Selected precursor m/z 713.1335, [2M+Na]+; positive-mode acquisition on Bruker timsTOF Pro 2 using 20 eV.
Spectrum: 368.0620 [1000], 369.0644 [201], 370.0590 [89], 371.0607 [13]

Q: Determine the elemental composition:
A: C15H15N5OS2
Q: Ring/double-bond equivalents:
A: 11
